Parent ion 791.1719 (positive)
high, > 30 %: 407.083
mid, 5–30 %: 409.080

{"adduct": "[2M+Na]+", "neutral_mass": "384.0926", "formula": "C15H20N4O4S2", "instrument": "Bruker timsTOF Pro 2", "collision_energy": "40 eV", "ccs": "259.0"}
